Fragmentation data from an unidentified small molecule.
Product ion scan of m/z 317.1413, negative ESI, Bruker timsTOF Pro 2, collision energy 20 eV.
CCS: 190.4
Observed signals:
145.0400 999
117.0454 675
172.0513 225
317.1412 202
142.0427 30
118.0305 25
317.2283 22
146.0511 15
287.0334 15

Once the [M-H]- adduct is accounted for, M = 317.1413 + 1.0073 = 318.1486 Da.
Taking C19H18N4O from the 40 candidates at 10 ppm (+1.6 ppm error, RDBE 13).
Formulas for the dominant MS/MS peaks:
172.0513 C9H6N3O-, loss of C10H11N
145.0400 C8H5N2O-, loss of C11H12N2
117.0454 C7H5N2-, loss of C12H12N2O
Matched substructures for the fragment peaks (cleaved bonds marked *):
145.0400 *c1ccc(-c2noc(*)n2)cc1
117.0454 *Nc1ccc(C#N)cc1
So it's CC(C)c1ccc(-c2noc(CNc3ccc(C#N)cc3)n2)cc1, which fits C19H18N4O.
